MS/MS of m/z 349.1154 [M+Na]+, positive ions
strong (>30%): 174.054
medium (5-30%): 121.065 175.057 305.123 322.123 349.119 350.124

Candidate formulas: C16H20F2N2OS (-0.8 ppm), C18H18N2O4 (-1.5 ppm), C19H19FN2S (+2.7 ppm); 57 CHNOPSFCl formulas within 10 ppm. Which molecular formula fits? C18H18N2O4. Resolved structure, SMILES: Cc1cc(C)nc(C(=O)N2CCOc3ccccc3C2C(=O)O)c1. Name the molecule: 4-(4,6-dimethylpyridine-2-carbonyl)-2,3,4,5-tetrahydro-1,4-benzoxazepine-5-carboxylic acid. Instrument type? Bruker timsTOF Pro 2. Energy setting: 20 eV. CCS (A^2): 180.2.
